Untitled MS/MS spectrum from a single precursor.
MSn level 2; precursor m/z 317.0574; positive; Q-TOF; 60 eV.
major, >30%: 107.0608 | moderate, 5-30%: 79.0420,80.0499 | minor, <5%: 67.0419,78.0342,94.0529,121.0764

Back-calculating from [M+H]+, 317.0574 - 1.0073 yields a neutral mass of 316.0501 Da.
Elemental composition C13H11F3N2O2S (+2.5 ppm, RDBE 8), picked from 82 formulas within 10 ppm.
The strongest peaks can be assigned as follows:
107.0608 C6H7N2+, loss of C7H5F3O2S
80.0499 C5H6N+, loss of C8H6F3NO2S
79.0420 C5H5N+, loss of C8H7F3NO2S
Interpreted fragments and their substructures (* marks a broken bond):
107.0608 *CN(*)c1ccncc1
80.0499 *c1ccncc1
79.0420 *c1ccncc1
Spectrum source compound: CCN(c1ccncc1)S(=O)(=O)c1cc(F)c(F)c(F)c1, C13H11F3N2O2S.
